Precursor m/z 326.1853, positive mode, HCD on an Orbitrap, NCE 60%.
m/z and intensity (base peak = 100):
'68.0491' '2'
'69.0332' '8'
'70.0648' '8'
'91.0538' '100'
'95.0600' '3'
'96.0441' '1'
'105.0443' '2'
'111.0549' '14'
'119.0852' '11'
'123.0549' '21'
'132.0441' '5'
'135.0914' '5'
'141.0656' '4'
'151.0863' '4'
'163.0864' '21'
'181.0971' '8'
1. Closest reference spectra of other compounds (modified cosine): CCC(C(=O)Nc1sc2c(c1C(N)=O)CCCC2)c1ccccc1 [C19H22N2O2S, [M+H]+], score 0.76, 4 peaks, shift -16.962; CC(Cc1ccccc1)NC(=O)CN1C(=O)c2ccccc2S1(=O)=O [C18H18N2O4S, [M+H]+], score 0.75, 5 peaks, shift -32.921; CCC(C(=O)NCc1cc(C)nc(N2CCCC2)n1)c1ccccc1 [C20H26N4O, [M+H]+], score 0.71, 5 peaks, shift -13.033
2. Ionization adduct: [M+H]+
3. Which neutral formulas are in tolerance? C14H23F4N3O (+0.9 ppm), C19H23N3O2 (-3.1 ppm), C13H28ClN3O4 (+3.7 ppm); 13 CHNOPSFCl formulas within 5 ppm
4. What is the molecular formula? C19H23N3O2
5. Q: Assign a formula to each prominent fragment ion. 163.0864 C9H11N2O+; 132.0441 C8H6NO+; 123.0549 C6H7N2O+; 119.0852 C9H11+; 111.0549 C5H7N2O+; 91.0538 C7H7+; 70.0648 C4H8N+; 69.0332 C4H5O+
6. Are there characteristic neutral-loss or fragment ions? 91.0538 = benzyl/tropylium
7. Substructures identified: amide; benzene ring
8. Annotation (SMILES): CCC(C(=O)N1CC(Cn2nc(C)ccc2=O)C1)c1ccccc1
